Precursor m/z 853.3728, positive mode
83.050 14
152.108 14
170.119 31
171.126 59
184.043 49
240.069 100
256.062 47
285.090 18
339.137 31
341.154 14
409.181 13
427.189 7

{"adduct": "[2M+H]+", "formula": "C20H30N2O6S", "precursor_ion": "C40H61N4O12S2+", "fragments": "256.062 C11H14NO4S+; 240.069 C11H14NO3S+; 184.043 C8H10NO2S+", "groups": "amide, methoxy, sulfonamide, benzene ring, morpholine", "smiles": "O(C)c1ccc(S(=O)(=O)N2CC(C)(C)OC3(CCOC3)C2)cc1CNC(=O)CC", "instrument": "Bruker timsTOF Pro 2", "collision_energy": "60 eV", "ccs": "278.9"}
